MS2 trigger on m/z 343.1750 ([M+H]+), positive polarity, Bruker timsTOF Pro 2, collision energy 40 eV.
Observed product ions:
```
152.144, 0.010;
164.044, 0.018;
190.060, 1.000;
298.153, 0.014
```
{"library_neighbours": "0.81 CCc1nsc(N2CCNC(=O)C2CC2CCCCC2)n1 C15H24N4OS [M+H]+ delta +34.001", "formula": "C16H21F3N4O", "groups": "lactam; piperazine; trifluoromethyl", "smiles": "O=C1NCCN(c2ccc(C(F)(F)F)nn2)C1CC1CCCCC1", "name": "3-(cyclohexylmethyl)-4-[6-(trifluoromethyl)pyridazin-3-yl]piperazin-2-one"}
